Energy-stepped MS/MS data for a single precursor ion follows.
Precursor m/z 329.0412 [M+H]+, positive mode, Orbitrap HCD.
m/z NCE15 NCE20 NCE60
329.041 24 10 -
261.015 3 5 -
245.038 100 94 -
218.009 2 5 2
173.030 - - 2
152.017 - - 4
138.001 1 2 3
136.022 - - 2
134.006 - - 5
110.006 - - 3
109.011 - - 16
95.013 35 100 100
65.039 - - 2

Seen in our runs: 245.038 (C12H9N2O2S+) tops the low-energy scan, 95.013 (C5H3O2+) tops the high-energy scan.
1. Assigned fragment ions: 245.038 C12H9N2O2S+; 109.011 C6H5S+; 95.013 C5H3O2+
2. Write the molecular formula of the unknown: C16H12N2O2S2
3. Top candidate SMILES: O=C(c1ccco1)N1N=C(c2cccs2)CC1c1cccs1
